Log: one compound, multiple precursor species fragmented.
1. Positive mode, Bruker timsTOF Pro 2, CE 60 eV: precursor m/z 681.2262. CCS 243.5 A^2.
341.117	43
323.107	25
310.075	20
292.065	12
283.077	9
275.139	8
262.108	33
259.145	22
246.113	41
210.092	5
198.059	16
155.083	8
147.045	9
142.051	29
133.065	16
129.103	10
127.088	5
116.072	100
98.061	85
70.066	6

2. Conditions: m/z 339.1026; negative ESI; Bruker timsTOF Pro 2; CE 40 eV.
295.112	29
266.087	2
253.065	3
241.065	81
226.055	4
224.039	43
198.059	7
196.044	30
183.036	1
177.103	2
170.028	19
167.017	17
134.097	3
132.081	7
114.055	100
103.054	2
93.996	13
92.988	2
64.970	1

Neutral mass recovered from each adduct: 340.1095 from 681.2262 as [2M+H]+; 340.1099 from 339.1026 as [M-H]-.
Question: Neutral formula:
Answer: C15H20N2O5S
Question: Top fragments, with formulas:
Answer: from the [2M+H]+ precursor, 341.117 C15H21N2O5S+; 246.113 C14H16NO3+; 142.051 C6H8NO3+; 116.072 C5H10NO2+; 98.061 C5H8NO+
Question: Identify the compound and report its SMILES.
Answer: CNS(=O)(=O)c1ccc(CCC(=O)N2CCC(C(=O)O)C2)cc1
